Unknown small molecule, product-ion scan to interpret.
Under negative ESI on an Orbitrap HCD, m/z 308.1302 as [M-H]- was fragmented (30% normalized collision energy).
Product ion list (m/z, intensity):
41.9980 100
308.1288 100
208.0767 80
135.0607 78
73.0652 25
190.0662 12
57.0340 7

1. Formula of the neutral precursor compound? C16H20FNO4
2. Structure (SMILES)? CC(C)(C)OC(=O)N1CC(C(=O)O)C(c2cccc(F)c2)C1
